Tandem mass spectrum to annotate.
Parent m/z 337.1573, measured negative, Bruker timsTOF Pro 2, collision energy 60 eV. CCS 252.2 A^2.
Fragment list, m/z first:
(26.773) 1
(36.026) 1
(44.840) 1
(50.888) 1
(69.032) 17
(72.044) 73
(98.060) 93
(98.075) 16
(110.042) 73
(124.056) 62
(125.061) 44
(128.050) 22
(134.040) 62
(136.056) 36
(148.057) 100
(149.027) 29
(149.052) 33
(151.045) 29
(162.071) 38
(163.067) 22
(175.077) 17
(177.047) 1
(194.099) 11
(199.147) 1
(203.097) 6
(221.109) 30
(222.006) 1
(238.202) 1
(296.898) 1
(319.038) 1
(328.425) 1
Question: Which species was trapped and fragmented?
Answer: [M-H]-
Question: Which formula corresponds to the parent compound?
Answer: C17H23FN2O4
Question: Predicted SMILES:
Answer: CC(C(=O)O)C(=O)NC(C)c1cc(F)ccc1N1CCC(O)CC1
Question: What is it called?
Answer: 2-({1-[5-fluoro-2-(4-hydroxypiperidin-1-yl)phenyl]ethyl}carbamoyl)-2-methylacetic acid
